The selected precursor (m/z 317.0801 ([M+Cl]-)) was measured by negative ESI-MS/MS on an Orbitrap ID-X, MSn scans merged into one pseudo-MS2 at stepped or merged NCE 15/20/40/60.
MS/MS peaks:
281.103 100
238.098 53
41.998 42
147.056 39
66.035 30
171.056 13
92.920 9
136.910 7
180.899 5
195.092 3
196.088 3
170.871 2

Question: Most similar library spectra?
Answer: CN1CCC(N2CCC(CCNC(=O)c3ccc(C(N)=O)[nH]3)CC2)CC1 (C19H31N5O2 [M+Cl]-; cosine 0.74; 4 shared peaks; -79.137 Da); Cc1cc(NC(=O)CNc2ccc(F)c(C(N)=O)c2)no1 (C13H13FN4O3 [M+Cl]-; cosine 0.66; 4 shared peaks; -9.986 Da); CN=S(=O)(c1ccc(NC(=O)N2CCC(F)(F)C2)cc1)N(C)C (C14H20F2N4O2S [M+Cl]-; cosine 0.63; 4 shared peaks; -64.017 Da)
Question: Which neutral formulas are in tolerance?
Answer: C8H11FN10O (+2.0 ppm), C15H14N4O2 (-3.5 ppm), C8H19FN6S2 (+3.7 ppm); 14 CHNOPSFCl formulas within 5 ppm
Question: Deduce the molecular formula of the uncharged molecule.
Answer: C15H14N4O2
Question: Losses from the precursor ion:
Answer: ClH (hydrogen chloride) to 281.103
Question: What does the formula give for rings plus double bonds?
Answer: 11
Question: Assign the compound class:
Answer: Organoheterocyclic compounds > Indoles and derivatives > Indolines
Question: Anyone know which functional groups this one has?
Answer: lactam, urea, benzene ring
Question: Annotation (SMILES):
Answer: CC(=C1C(=O)Nc2ccc(NC(N)=O)cc21)c1ccc[nH]1
